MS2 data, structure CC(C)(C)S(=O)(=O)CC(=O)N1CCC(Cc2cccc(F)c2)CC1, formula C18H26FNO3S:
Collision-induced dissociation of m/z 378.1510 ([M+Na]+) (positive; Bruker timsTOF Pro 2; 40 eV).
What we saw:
30-100%: 216.1152 [C12H16FNNa+]
5-30%: 218.1439 / 218.1545 [C14H20NO+] / 219.1530 / 257.1206
0-5%: 214.1084 / 259.1309
CCS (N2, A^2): 196.6
